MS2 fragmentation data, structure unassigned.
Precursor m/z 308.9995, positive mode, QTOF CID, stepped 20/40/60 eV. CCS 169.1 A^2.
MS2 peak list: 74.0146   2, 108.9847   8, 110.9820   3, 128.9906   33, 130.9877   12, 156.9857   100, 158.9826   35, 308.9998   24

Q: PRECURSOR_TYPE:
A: [M+H]+
Q: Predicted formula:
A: C14H7Cl2FN2O
Q: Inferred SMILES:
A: N#Cc1ccc(NC(=O)c2ccc(Cl)cc2F)cc1Cl
